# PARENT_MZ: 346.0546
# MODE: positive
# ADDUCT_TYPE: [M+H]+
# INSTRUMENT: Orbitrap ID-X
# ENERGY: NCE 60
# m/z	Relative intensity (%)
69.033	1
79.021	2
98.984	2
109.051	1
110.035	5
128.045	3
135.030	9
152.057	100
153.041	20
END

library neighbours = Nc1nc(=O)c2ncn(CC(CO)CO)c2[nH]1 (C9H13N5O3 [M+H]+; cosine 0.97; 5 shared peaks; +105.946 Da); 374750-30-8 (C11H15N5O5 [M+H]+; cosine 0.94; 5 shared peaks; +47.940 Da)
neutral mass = 345.0474
formula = C10H12N5O7P
fragments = 153.041 C5H5N4O2+, 152.057 C5H6N5O+, 135.030 C5H3N4O+, 110.035 C4H4N3O+
smiles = NC1=NC(=O)C2N=CN(C3OC4COP(=O)(O)OC4C3O)C2=N1
